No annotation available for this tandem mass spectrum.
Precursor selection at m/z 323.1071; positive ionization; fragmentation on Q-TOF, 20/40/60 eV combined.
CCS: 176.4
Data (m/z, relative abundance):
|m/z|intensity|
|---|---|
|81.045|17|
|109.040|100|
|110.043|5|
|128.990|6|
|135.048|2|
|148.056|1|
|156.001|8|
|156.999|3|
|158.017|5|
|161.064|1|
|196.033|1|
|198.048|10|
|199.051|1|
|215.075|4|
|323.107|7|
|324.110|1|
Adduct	[M+H]+
Formula	C15H16ClFN4O
Smiles	O=C(Cc1ncc[nH]1)NC1CCN(c2ccc(F)c(Cl)c2)C1
